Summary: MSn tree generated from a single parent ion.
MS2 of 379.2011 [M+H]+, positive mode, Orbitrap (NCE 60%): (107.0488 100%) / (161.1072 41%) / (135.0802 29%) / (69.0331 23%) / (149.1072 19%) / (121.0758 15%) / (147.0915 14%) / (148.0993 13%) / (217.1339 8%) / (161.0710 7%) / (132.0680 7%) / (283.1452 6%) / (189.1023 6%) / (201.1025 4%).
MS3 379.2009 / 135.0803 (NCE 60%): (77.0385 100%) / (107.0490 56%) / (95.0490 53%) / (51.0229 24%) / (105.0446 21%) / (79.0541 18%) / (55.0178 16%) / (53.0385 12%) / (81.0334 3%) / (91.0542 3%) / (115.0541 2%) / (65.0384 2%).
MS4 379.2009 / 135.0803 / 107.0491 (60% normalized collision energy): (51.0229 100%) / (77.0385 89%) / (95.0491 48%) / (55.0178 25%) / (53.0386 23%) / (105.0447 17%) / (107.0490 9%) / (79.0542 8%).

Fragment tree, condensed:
C23H27N2O3+, minus C14H16N2O2 gives C9H11O+, minus C2H4 gives C7H7O+
1. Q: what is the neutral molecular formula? C23H26N2O3
2. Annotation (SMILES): CCOc1ccc(CC(=O)Nc2ccc3c(c2)CCCN3C(=O)C2CC2)cc1
